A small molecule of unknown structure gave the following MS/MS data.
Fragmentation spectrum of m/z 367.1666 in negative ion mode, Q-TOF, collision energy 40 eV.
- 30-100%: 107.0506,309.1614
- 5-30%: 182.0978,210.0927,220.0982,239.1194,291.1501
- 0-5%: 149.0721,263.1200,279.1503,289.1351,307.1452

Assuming [M-H]-, subtracting the adduct gives 367.1666 + 1.0073 = 368.1739 Da for the neutral.
10 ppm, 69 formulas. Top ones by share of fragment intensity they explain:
C21H24N2O4 +0.7 ppm, 100%
C11H22F2N8O4 +1.8 ppm, 100%
C15H25N6O3P +3.5 ppm, 100%
C11H25FN8O3S -4.2 ppm, 100%
C14H21FN8O3 +4.9 ppm, 100%
Fragment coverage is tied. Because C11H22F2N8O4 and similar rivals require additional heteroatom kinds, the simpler C21H24N2O4 is chosen (+0.7 ppm; RDBE 11).
Product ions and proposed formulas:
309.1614 C19H21N2O2-, loss of C2H2O2
291.1501 C19H19N2O-, loss of C2H4O3
239.1194 C15H15N2O-, loss of C6H8O3
182.0978 C13H12N-, loss of C8H11NO4
107.0506 C7H7O-, loss of C14H16N2O3
Spectrum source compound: Cc1cccc(OCC(=O)Nc2cccc(C(=O)N3CCCC(O)C3)c2)c1, C21H24N2O4.
Isomers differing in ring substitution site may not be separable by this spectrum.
